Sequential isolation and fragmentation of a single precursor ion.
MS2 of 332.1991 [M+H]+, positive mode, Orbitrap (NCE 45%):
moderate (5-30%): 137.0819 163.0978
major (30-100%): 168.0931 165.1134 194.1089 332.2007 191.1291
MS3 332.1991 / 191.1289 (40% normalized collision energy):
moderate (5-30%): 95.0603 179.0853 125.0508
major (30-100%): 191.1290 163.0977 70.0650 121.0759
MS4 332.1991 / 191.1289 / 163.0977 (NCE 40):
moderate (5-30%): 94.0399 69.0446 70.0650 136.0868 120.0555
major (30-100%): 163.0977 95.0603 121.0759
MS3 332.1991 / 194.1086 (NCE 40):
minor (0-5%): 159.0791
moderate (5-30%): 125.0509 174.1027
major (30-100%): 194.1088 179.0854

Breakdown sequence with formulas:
C16H23FN7+, minus C6H8FN3 gives C10H15N4+, minus C2H4 gives C8H11N4+
C16H23FN7+, minus C6H10N4 gives C10H13FN3+
1. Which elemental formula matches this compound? C16H22FN7
2. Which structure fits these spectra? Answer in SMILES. CCNc1nccc(N2CCN(c3ncnc(CC)c3F)CC2)n1
